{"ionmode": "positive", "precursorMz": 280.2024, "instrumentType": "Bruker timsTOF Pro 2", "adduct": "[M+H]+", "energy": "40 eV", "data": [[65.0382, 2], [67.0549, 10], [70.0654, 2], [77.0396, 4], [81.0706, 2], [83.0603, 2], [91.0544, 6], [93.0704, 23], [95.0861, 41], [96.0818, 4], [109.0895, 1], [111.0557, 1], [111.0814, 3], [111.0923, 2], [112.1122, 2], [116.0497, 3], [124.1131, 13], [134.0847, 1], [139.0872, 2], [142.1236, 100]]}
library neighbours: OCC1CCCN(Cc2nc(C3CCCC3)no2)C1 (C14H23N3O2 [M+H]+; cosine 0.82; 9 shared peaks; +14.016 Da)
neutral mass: 279.1947
formula: C15H25N3O2
smiles: C1CCCC1c1noc(CNC2CCCCC2CO)n1
name: (2-{[(3-cyclopentyl-1,2,4-oxadiazol-5-yl)methyl]amino}cyclohexyl)methanol
